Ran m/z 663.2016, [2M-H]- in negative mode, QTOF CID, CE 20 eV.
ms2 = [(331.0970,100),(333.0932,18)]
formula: C16H17ClN4O2
precursor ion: C32H33Cl2N8O4-
rdbe: 10
